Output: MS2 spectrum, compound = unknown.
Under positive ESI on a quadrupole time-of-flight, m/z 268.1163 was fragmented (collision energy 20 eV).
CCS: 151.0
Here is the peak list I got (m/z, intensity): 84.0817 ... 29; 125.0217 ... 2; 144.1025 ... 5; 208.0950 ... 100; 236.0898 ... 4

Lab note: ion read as [M+H]+, so M = 268.1163 - 1.0073 = 267.1090 Da.
formula_candidates=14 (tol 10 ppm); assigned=C11H16F3NO3; error=+3.0 ppm; rdbe=3
Main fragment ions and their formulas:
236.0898 C10H13F3NO2+, loss of methanol (CH4O)
208.0950 C9H13F3NO+, loss of C2H4O2
144.1025 C7H14NO2+, loss of C4H3F3O
84.0817 C5H10N+, loss of C6H7F3O3
Identified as COC(=O)C1(NC(=O)CCC(F)(F)F)CCCC1 (molecular formula C11H16F3NO3).
